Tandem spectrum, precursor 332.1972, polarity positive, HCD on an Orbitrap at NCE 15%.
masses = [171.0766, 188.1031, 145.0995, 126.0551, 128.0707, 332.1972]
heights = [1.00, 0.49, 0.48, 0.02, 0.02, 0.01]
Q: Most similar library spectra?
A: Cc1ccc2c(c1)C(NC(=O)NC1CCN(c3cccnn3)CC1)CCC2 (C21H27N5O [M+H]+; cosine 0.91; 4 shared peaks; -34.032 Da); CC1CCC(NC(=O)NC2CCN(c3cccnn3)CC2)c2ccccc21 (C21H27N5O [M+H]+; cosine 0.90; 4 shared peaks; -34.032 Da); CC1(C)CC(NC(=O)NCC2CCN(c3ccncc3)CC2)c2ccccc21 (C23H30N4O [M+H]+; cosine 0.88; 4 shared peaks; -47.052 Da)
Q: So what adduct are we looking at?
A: [M+H]+
Q: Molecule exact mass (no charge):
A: 331.1896
Q: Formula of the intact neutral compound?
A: C18H25N3O3
Q: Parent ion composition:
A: C18H26N3O3+
Q: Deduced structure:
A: C(=O)(NCC1CCC(C(N)=O)O1)NC1c2cc(C)ccc2CC1C
